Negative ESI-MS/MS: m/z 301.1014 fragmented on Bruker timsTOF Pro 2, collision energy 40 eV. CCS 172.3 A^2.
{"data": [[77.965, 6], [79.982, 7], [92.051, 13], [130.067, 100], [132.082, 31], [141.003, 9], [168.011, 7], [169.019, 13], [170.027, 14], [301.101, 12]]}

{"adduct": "[M-H]-", "formula": "C16H18N2O2S", "name": "2-[(7-methyl-2,3-dihydro-1H-indol-1-yl)methyl]benzene-1-sulfonamide", "smiles": "c1cccc(S(N)(=O)=O)c1CN1CCc2cccc(C)c21"}
